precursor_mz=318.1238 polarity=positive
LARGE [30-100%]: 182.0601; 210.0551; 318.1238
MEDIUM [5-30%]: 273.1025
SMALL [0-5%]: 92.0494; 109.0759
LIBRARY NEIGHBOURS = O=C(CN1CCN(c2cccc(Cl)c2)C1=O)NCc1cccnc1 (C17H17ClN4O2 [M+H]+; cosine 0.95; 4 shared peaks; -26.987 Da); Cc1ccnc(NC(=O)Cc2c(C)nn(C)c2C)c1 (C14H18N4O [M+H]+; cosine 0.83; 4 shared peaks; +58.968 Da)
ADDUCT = [M+H]+
CANDIDATE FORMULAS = C19H15N3O2 (+0.3 ppm), C11H25ClNO5P (+2.0 ppm), C11H19N5O4S (+2.4 ppm); 26 CHNOPSFCl formulas within 5 ppm
FORMULA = C19H15N3O2
SMILES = O=C(CN1C(=O)c2cccc3cccc1c23)NCc1cccnc1
INSTRUMENT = Orbitrap ID-X
COLLISION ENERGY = 20% (normalized)
